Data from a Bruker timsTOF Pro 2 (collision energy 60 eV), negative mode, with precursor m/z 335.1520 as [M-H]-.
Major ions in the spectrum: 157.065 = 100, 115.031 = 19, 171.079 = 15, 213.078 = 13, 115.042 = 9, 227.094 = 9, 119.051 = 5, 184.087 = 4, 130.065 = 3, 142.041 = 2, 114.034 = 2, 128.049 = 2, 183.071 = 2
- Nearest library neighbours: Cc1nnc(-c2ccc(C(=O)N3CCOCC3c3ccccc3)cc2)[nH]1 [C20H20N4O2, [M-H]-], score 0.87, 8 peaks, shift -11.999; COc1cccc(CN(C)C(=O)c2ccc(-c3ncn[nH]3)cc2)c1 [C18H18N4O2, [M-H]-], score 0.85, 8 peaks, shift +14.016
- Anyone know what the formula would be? C19H20N4O2
- Which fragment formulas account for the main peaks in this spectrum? 227.094 C12H11N4O-; 213.078 C11H9N4O-; 130.065 C9H8N-; 119.051 C8H7O-; 115.042 C8H5N-
- Which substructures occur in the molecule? amide, phenol, benzene ring
- Propose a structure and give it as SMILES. Cc1nnc(-c2ccc(C(=O)NCCCc3ccc(O)cc3)cc2)[nH]1
